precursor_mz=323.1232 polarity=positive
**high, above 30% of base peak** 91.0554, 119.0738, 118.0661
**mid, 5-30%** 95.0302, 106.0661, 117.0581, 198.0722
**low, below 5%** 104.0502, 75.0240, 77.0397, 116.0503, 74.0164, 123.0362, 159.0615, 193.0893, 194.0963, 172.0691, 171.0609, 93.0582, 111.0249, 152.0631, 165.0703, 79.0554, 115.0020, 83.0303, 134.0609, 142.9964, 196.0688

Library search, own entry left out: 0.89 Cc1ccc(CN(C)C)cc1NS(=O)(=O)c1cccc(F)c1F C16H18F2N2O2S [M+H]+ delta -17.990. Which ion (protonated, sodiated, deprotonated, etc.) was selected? [M+H]+. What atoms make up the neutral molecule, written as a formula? C16H19FN2O2S. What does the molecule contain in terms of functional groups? tertiary amine, aniline nitrogen, sulfonamide, benzene ring, aryl fluoride. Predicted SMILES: CN(C)Cc1ccc(C)c(NS(=O)(=O)c2ccccc2F)c1. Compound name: N-{5-[(dimethylamino)methyl]-2-methylphenyl}-2-fluorobenzene-1-sulfonamide. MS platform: Bruker timsTOF Pro 2. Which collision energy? 60 eV. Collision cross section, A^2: 171.0.
